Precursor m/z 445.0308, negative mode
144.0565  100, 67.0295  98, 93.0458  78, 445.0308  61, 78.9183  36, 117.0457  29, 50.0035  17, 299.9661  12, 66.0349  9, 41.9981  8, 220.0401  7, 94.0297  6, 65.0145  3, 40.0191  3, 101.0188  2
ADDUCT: [M-H]-
FORMULA: C22H15BrN4O2
DIAGNOSTIC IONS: 78.9183 = bromide; 41.9981 = cyanate
SMILES: c1nc(-n2cccn2)ccc1C(=O)Nc1ccc(C(=O)c2ccc(Br)cc2)cc1
INSTRUMENT: Orbitrap ID-X, MSn scans merged into one pseudo-MS2
COLLISION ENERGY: NCE 20/40/45/60 merged
